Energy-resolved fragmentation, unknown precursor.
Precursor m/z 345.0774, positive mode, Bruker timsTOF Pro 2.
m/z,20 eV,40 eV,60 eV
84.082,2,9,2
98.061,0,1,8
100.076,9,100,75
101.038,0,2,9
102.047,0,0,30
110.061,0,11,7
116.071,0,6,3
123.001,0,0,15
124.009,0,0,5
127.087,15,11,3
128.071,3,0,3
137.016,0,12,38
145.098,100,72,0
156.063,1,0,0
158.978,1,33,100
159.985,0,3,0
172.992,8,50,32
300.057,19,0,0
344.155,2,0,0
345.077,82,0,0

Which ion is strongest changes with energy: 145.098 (C6H13N2O2+) at the low end, 158.978 (C7H5Cl2+) at the high end.
State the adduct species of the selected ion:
[M+H]+
Fragment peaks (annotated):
300.057 C14H16Cl2NO2+; 172.992 C8H7Cl2+; 158.978 C7H5Cl2+; 145.098 C6H13N2O2+; 137.016 C8H6Cl+; 127.087 C6H11N2O+; 123.001 C7H4Cl+; 110.061 C6H8NO+
Suggest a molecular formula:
C15H18Cl2N2O3
Deduced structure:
NC(=O)C1(O)CCCN(C(=O)CCc2ccc(Cl)cc2Cl)C1
